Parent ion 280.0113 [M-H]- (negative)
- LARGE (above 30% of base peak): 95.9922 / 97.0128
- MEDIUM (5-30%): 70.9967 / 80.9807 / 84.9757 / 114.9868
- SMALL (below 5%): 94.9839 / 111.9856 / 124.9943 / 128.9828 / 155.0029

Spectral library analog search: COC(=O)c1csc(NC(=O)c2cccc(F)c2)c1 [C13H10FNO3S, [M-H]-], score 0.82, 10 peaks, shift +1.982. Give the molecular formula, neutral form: C12H11NO3S2. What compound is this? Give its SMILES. COC(=O)c1csc(NC(=O)c2cscc2C)c1. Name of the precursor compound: methyl 5-(4-methylthiophene-3-amido)thiophene-3-carboxylate. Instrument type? Bruker timsTOF Pro 2. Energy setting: 60 eV. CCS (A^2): 163.4.
